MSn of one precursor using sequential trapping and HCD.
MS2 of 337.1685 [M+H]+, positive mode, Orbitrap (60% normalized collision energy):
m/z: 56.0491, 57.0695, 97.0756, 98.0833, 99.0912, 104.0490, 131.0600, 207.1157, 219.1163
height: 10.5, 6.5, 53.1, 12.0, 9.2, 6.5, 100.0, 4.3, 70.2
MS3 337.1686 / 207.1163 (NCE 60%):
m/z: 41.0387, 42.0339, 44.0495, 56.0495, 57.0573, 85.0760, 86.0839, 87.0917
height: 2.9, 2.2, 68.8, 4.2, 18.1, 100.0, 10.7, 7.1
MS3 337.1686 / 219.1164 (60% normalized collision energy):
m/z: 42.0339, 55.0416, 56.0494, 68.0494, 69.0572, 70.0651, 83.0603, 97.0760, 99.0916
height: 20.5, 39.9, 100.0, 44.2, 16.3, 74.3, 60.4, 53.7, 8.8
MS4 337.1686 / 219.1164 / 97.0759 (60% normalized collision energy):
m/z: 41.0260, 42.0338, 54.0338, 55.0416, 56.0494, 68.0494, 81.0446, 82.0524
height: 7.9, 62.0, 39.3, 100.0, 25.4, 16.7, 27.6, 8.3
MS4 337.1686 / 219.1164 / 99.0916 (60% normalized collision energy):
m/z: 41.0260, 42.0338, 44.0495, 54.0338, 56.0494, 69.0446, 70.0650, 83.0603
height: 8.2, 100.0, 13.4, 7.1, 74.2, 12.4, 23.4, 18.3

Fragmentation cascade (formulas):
C16H25N4O2S+, minus C8H6N2 gives C8H19N2O2S+
C16H25N4O2S+, minus C7H6N2 gives C9H19N2O2S+, minus C4H10O2S gives C5H9N2+
C16H25N4O2S+, minus C7H6N2 gives C9H19N2O2S+, minus C4H8O2S gives C5H11N2+
1. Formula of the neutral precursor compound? C16H24N4O2S
2. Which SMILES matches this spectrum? CCCCS(=O)(=O)N1CCN(Cc2nc3ccccc3[nH]2)CC1
